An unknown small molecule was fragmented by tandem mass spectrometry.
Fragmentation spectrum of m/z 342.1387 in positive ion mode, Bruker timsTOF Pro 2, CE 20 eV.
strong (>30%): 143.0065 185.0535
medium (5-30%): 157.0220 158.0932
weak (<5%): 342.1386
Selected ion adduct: [M+H]+
So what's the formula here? C16H21ClFN3O2
Substructure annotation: methoxy; secondary amine; benzene ring; aryl fluoride; aryl chloride
Output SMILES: COCCc1nc(CNC(c2ccc(Cl)cc2F)C(C)C)no1
Identified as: [1-(4-chloro-2-fluorophenyl)-2-methylpropyl]({[5-(2-methoxyethyl)-1,2,4-oxadiazol-3-yl]methyl})amine
